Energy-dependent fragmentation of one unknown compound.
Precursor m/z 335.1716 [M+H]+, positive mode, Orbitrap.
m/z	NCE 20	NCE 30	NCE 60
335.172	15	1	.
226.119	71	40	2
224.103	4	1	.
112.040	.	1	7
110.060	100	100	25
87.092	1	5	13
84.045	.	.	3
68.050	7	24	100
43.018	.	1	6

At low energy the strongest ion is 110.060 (C6H8NO+), but at high energy 68.050 (C4H6N+) outgrows it.
Question: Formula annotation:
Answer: C16H22N4O4
Question: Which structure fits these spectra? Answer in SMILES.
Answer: C1CN(C(=O)CN2C(=O)CCC2=O)CCN1Cc1c(C)noc1C
